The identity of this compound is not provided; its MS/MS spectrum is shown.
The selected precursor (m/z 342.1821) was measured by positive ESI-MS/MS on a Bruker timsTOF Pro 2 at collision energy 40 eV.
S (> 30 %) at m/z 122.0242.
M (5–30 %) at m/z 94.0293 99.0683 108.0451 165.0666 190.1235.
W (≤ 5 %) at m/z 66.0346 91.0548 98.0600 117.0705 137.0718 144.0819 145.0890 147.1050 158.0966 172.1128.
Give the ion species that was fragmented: [M+H]+
From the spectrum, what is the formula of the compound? C19H23N3O3
Q: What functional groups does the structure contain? amide, tertiary amine, benzene ring, pyridine, morpholine
Structure, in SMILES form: O=C(c1cc[nH]c(=O)c1)N(C)CC1OCCN(C)C1c1ccccc1
